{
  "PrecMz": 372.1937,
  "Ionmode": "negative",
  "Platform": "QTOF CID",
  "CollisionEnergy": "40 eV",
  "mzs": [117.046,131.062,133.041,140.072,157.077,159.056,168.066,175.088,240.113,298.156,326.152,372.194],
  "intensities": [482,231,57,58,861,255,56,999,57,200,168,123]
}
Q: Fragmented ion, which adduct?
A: [M-H]-
Q: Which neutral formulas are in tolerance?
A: C20H33ClFNS (+0.9 ppm), C21H23N7 (-1.4 ppm), C20H27N3O4 (+2.2 ppm), C16H33ClFNO5 (-5.8 ppm); 55 CHNOPSFCl formulas within 10 ppm
Q: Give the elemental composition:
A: C20H27N3O4
Q: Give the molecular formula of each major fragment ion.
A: 175.088 C10H11N2O-, 159.056 C9H7N2O-, 157.077 C10H9N2-, 131.062 C8H7N2-, 117.046 C7H5N2-
Q: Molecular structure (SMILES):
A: CCOC(=O)C1CCCN(CC(=O)N2c3ccccc3NC(=O)C2(C)C)C1
